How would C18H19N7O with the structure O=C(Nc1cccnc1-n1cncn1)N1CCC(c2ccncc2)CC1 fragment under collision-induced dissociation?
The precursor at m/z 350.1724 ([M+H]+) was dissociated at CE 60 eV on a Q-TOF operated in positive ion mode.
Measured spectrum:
80.049 245 C5H6N+
91.029 212 C5H3N2+
106.040 150 C5H4N3+
107.024 119
117.057 370 C8H7N+
118.065 358 C8H8N+
119.024 236 C6H3N2O+
130.065 999 C9H8N+
132.081 392 C9H10N+
133.050 333
134.035 331 C6H4N3O+
144.081 444 C10H10N+
146.097 186 C10H12N+
161.046 585
163.123 120 C10H15N2+
188.057 166 C8H6N5O+
CCS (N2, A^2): 182.9
